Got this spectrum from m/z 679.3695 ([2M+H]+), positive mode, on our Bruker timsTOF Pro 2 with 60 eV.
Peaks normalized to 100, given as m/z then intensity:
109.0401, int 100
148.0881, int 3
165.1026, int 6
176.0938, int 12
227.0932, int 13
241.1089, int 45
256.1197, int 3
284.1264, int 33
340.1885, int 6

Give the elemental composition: C17H21N7O. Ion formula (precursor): C34H43N14O2+. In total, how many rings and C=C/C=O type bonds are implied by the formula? 11. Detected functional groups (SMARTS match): amide; benzene ring; pyrazole. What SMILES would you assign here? Cc1cc(C(=O)Nc2cccc(-c3nnnn3C)c2)nn1C(C)(C)C.
